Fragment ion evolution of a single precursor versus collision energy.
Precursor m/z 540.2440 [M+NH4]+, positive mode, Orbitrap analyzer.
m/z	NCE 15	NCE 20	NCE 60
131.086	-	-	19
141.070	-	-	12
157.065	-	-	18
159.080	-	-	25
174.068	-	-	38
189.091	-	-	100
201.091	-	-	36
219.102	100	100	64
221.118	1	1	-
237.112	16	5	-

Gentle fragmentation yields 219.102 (C13H15O3+) as the main ion, while stronger fragmentation makes 189.091 (C12H13O2+) the main ion.
Elemental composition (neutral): C26H34O11
Output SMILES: COc1cc(C2c3cc(O)c(OC)cc3CC(COC3OC(CO)C(O)C(O)C3O)C2CO)ccc1O
